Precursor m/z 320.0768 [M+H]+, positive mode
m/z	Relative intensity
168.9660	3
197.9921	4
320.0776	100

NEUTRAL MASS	319.0684
FORMULA	C15H18BrN3
SMILES	Cc1cnn(CC2CN(Cc3cccc(Br)c3)C2)c1
INSTRUMENT	Orbitrap ID-X
COLLISION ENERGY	20% (normalized)
